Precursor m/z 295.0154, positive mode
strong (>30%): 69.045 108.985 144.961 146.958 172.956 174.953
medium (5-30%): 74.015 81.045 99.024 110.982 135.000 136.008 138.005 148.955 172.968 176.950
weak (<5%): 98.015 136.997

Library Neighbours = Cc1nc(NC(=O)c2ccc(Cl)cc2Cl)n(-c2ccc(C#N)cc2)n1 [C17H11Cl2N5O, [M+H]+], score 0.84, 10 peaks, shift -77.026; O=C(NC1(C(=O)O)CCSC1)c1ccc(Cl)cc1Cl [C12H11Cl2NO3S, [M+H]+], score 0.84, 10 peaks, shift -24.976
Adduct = [M+H]+
Candidate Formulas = C9H11ClN2O5S (+1.4 ppm), C10H6F4N2O2S (-1.7 ppm), C12H8Cl2N4O (+2.1 ppm), C15H6ClF3O (+7.5 ppm); 76 CHNOPSFCl formulas within 10 ppm
Formula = C12H8Cl2N4O
Precursor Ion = C12H9Cl2N4O+
Rdbe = 10
Smiles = c1(Cl)ccc(-c2nnc(Cn3ccnc3)o2)c(Cl)c1
Instrument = Bruker timsTOF Pro 2
Collision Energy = 60 eV
Ccs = 170.8
